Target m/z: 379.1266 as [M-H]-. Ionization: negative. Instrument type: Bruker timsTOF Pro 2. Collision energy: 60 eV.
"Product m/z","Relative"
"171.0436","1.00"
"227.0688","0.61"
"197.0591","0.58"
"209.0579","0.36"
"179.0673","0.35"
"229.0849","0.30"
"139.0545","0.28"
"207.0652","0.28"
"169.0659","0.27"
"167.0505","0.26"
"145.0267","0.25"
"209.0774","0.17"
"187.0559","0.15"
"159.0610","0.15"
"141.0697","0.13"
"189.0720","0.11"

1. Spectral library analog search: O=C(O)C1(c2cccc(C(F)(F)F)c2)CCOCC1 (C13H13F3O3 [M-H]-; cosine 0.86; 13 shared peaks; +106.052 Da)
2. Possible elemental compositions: C9H26ClFN8OS2 (-1.3 ppm), C15H28Cl2F2O4 (+1.6 ppm), C19H19F3N2O3 (-2.4 ppm), C9H23ClF2N8O2S (+4.6 ppm); 129 CHNOPSFCl formulas within 10 ppm
3. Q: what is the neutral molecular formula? C19H19F3N2O3
4. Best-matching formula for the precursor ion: C19H18F3N2O3-
5. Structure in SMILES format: COc1ccc(NC(=O)C2(c3cccc(C(F)(F)F)c3)CCOCC2)cn1
